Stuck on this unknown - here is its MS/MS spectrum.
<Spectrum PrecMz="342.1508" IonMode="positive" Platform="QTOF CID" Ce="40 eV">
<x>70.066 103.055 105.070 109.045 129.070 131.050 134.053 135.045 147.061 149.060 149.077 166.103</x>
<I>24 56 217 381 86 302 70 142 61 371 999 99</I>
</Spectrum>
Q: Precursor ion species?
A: [M+H]+
Q: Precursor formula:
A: C20H21FNO3+
Q: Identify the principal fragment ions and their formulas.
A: 166.103 C10H13FN+; 149.077 C10H10F+; 147.061 C10H8F+; 134.053 C9H7F+; 131.050 C9H7O+; 109.045 C7H6F+; 105.070 C8H9+; 103.055 C8H7+
Q: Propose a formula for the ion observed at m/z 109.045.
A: C7H6F+
Q: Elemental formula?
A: C20H20FNO3
Q: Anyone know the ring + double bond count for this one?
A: 11
Q: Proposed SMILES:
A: O=C(O)c1ccc(CCC(=O)N2CCCC2c2cccc(F)c2)cc1
